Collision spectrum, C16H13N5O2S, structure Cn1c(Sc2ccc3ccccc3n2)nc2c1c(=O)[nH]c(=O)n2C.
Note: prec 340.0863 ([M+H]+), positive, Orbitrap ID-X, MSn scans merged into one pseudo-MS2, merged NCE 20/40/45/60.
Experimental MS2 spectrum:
Intense: 146.060, 128.049, 187.033, 340.086, 75.023, 180.064, 55.042. Moderate: 179.057, 51.023, 95.049, 119.049, 129.045, 109.063, 77.039, 83.060, 91.054.
